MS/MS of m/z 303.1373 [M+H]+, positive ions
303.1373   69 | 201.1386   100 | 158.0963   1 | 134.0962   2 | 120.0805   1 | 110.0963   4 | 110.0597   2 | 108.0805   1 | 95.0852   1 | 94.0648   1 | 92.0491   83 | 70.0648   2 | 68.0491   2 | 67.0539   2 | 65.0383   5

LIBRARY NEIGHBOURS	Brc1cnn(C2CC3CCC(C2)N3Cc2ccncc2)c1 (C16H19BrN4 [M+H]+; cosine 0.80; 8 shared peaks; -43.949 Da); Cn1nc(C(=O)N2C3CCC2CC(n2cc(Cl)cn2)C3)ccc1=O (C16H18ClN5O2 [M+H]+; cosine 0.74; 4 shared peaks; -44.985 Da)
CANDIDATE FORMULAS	C16H19ClN4 (+0.7 ppm), C8H23ClN6O2S (+2.8 ppm), C14H18N6S (-4.4 ppm), C14H23FN2S2 (+4.5 ppm); 18 CHNOPSFCl formulas within 5 ppm
FORMULA	C16H19ClN4
PRECURSOR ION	C16H20ClN4+
FRAGMENTS	201.1386 C13H17N2+; 110.0963 C7H12N+; 92.0491 C6H6N+; 65.0383 C5H5+
SMILES	Clc1cnn(C2CC3CCC(C2)N3Cc2cccnc2)c1
INSTRUMENT	Orbitrap ID-X
COLLISION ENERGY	NCE 20/30/60 merged
